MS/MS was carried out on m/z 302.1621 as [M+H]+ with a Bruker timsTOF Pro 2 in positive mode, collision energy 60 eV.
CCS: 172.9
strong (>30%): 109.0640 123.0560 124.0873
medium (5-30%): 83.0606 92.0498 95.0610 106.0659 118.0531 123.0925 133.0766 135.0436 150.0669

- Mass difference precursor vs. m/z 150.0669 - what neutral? C8H12N2O
- Molecular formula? C15H19N5O2
- Which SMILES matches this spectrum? CNc1ccc(NC(=O)c2cn(C)nc2C2CCOC2)cn1
